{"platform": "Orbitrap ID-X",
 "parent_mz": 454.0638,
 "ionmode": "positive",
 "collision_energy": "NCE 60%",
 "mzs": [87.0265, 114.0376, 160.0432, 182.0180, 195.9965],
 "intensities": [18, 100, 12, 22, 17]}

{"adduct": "[M+H]+", "neutral_mass": "453.0561", "formula": "C19H17ClFN3O5S", "fragments": "160.0432 C6H10NO2S+; 114.0376 C5H8NS+; 87.0265 C4H7S+", "class": "Amino acids, peptides, and analogues", "smiles": "Cc1onc(-c2c(F)cccc2Cl)c1C(=O)NC1C(=O)N2C1SC(C)(C)C2C(=O)O", "name": "Flucloxacillin"}
